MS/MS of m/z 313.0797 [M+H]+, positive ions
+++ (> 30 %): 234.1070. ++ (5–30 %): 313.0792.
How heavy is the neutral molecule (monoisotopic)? 312.0715
Best-fit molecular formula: C12H16N4O2S2
Label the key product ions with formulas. 234.1070 C12H16N3S+
What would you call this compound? 4-(4-methyl-1,3-benzothiazol-2-yl)piperazine-1-sulfonamide
Report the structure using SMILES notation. Cc1cccc2sc(N3CCN(S(N)(=O)=O)CC3)nc12
Instrument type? Bruker timsTOF Pro 2
Energy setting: 20 eV
CCS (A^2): 167.7
